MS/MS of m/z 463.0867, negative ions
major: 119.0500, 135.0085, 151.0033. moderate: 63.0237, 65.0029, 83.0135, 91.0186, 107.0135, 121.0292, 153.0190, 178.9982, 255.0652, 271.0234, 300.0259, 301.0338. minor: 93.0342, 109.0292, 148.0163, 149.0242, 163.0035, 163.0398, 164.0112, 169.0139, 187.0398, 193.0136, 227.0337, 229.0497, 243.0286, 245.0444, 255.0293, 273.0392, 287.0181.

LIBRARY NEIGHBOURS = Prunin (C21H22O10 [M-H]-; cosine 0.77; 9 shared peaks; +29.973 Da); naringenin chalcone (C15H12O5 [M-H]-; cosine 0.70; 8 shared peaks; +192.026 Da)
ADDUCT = [M-H]-
NEUTRAL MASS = 464.0955
CANDIDATE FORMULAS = C14H17FN6O11 (+0.1 ppm), C17H20Cl2F2N6O3 (-0.5 ppm), C11H14F6N10O2S (+2.9 ppm), C21H20O12 (-3.2 ppm); 204 CHNOPSFCl formulas within 5 ppm
FORMULA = C21H20O12
FRAGMENTS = 151.0033 C7H3O4-; 135.0085 C7H3O3-; 107.0135 C6H3O2-
DIAGNOSTIC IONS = 151.0033 = flavonoid A-ring RDA ion (1,3A-)
CLASS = Flavonoids / Flavonoid glycosides
NP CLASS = Shikimates and Phenylpropanoids > Flavonoids > Flavonols
GROUPS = phenol; alcohol; glycoside; benzene ring
SMILES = O=c1c(O)c(-c2ccc(OC3OC(CO)C(O)C(O)C3O)c(O)c2)oc2cc(O)cc(O)c12
NAME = Spiraeoside
REPORTED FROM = Allium cepa, Filipendula ulmaria, Pseudognaphalium affine and 4 more
INSTRUMENT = Orbitrap ID-X
COLLISION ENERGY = NCE 60
